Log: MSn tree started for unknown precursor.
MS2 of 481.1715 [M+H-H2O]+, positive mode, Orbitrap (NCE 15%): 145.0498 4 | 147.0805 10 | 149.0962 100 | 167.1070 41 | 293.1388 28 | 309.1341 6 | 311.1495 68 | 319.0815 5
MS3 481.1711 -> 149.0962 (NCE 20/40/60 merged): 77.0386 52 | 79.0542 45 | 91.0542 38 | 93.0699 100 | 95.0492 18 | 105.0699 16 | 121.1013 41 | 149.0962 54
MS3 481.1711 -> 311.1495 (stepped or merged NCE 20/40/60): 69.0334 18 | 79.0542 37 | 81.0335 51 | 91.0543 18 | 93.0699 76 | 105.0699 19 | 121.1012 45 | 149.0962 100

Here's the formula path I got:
C23H29O11+ -(C13H16O10)-> C10H13O+
C23H29O11+ -(C7H6O5)-> C16H23O6+
What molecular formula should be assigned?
C23H30O12
Biosynthetic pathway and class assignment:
Shikimates and Phenylpropanoids / Phenolic acids (C6-C1) / Gallotannins
Please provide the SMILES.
CC(C)(O)C1CC=C(C(=O)OCC2OC(Oc3cc(C(=O)O)cc(O)c3O)C(O)C(O)C2O)CC1
Record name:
cypellocarpin A
